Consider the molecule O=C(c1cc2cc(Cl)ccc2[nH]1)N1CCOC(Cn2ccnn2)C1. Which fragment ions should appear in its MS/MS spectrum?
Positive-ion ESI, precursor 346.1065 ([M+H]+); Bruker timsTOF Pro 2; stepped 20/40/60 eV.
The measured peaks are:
peak_mz: 346.107,277.075,233.048,221.048,195.088,178.006,169.109,164.027,150.011,123.000,100.076
abundance: 0.08,0.11,0.03,0.02,0.06,1.00,0.19,0.06,0.27,0.36,0.07
